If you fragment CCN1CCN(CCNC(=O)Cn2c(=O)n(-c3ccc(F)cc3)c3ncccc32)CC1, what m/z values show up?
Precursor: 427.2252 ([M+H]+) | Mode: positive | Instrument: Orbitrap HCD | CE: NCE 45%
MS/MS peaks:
72.081,3
84.081,4
115.123,23
141.138,8
158.165,2
242.072,100
313.109,58
427.225,6
